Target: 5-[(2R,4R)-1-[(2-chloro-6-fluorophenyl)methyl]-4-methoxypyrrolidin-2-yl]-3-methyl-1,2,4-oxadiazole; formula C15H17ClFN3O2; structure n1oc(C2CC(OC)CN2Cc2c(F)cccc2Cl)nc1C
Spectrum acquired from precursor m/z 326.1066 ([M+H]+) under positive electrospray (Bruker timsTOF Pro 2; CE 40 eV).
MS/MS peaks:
#mz, Int., Ion
143.0063, 100, C7H5ClF+
210.0490, 31, C11H10ClFN+
242.0755, 15, C12H14ClFNO+
CCS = 164.7
